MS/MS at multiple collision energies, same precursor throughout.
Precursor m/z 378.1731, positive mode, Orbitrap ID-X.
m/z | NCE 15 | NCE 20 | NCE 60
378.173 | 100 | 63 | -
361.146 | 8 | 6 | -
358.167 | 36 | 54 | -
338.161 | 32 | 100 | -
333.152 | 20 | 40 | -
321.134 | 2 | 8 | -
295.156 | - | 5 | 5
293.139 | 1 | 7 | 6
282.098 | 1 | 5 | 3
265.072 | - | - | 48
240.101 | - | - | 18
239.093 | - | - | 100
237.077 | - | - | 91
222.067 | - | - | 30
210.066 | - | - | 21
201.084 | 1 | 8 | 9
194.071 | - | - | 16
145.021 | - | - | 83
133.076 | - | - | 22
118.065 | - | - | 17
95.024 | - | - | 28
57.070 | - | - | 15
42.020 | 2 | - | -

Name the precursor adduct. [M+H]+. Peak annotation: 358.167 C18H21FN5O2+; 338.161 C18H20N5O2+; 333.152 C17H19F2N4O+; 265.072 C14H9N4O2+; 145.021 C5H3F2N2O+; 133.076 C8H9N2+; 118.065 C8H8N+; 57.070 C4H9+. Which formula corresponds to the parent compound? C18H21F2N5O2. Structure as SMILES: CC(C)Cn1ncc(C(=O)Nc2ccc3c(c2)CCN3C(N)=O)c1C(F)F.
